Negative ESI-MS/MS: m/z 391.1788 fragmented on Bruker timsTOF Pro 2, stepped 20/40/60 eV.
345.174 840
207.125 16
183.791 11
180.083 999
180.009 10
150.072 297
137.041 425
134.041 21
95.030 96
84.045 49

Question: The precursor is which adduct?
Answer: [M+HCOO]-
Question: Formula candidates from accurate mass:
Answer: C18H23FN4O2 (+0.3 ppm), C15H24F2N4O3 (-3.0 ppm), C15H29F3O3S (+4.8 ppm), C15H27FN4O2S (-9.5 ppm), C15H27ClN4O3 (+9.9 ppm); 42 CHNOPSFCl formulas within 10 ppm
Question: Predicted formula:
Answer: C18H23FN4O2
Question: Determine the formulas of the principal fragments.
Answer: 345.174 C18H22FN4O2-, 180.083 C10H11FNO-, 150.072 C9H9FN-, 137.041 C8H6FO-, 95.030 C6H4F-
Question: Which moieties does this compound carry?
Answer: urea, benzene ring, morpholine, pyrazole, aryl fluoride
Question: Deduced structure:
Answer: n1c(C)c(C(C)NC(=O)N2CCOC(c3cccc(F)c3)C2)cn1C
